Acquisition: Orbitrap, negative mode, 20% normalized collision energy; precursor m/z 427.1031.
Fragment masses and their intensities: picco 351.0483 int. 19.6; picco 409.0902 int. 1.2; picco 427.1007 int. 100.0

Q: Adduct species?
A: [M-H]-
Q: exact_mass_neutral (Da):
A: 428.1107
Q: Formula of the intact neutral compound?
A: C22H20O9
Q: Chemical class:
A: Benzopyrans / 1-benzopyrans
Q: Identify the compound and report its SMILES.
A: CC(C)(O)CC(O)c1ccc(O)c2c(=O)c3c(O)c4c(cc3oc12)OC1OC=CC41O
